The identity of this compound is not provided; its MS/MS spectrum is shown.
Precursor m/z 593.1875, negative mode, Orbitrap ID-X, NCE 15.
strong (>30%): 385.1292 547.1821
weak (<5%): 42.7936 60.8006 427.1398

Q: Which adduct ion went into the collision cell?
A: [M+HCOO]-
Q: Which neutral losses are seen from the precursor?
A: CH2O2 (formic acid from the adduct) to 547.1821
Q: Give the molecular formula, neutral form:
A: C27H32O12
Q: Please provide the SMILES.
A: COc1ccc(-c2oc3c(CCC(C)(C)O)c(OC4OC(CO)C(O)C(O)C4O)cc(O)c3c(=O)c2O)cc1
Q: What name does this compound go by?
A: Maohuoside A
